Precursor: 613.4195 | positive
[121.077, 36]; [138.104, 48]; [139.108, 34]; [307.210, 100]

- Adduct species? [2M+H]+
- Give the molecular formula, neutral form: C16H26N4O2
- Proposed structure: COCC1CCC(NC(=O)NC2CCCc3cn[nH]c32)CC1
- Instrument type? Bruker timsTOF Pro 2
- Energy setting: 40 eV
- CCS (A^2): 231.8
